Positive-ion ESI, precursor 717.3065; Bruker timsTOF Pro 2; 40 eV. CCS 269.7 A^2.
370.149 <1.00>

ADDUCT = [2M+Na]+
NEUTRAL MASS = 347.1594
FORMULA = C16H21N5O4
